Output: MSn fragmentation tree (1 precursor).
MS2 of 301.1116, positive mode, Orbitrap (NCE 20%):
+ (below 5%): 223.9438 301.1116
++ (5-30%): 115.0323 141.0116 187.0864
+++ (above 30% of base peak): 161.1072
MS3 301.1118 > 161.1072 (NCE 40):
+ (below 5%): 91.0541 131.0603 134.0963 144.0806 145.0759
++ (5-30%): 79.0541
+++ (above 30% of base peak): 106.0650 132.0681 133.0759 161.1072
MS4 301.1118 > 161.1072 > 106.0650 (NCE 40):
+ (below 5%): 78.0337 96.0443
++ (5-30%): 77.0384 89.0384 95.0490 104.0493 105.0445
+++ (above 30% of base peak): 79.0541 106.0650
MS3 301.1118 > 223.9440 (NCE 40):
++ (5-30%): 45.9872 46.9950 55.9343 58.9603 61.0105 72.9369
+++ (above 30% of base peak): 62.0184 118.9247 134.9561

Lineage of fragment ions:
C15H17N4OS+ -(C5H4N2OS)-> C10H13N2+ -(C3H5N)-> C7H8N+
adduct	[M+H]+
formula	C15H16N4OS
smiles	CCn1cc(NC(=O)Nc2nc(C)cs2)c2ccccc21
